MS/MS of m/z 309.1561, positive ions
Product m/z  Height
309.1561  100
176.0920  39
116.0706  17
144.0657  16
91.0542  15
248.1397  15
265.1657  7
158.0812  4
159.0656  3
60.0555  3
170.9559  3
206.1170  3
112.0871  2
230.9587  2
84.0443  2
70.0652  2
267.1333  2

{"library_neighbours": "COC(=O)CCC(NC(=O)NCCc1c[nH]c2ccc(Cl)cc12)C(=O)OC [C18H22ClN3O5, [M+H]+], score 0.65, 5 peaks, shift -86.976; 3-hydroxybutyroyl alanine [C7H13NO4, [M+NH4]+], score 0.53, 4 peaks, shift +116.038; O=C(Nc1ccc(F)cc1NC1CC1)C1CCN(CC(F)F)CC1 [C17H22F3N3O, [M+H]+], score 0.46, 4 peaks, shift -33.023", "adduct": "[M+H]+", "candidate_formulas": "C14H20N4O4 (+1.2 ppm), C12H22F2N4OS (+1.9 ppm), C11H21FN4O5 (-2.5 ppm), C15H16N8 (-3.1 ppm), C17H19F3N2 (-3.9 ppm); 12 CHNOPSFCl formulas within 5 ppm", "formula": "C14H20N4O4", "groups": "carboxylic acid, carbamate, guanidine, benzene ring", "smiles": "NC(N)=NCCCC(NC(=O)OCc1ccccc1)C(=O)O", "instrument": "Orbitrap ID-X", "collision_energy": "NCE 20"}
